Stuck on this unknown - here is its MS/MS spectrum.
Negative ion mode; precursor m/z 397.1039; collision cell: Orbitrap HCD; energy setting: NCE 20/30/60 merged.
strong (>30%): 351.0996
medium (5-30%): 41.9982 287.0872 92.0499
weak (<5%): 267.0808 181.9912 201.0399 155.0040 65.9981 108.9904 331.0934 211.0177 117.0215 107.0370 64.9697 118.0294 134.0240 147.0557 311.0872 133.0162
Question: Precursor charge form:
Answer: [M+HCOO]-
Question: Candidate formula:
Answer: C14H19F3N2O3S
Question: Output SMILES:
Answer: CCCCN(C)S(=O)(=O)c1ccc(NC(=O)CC(F)(F)F)cc1
